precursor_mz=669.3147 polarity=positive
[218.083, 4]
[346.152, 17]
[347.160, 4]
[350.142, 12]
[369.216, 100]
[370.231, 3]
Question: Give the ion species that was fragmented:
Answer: [2M+Na]+
Question: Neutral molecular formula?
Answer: C19H21N3O2
Question: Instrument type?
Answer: Bruker timsTOF Pro 2
Question: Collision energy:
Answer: stepped 20/40/60 eV
Question: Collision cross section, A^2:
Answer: 262.5
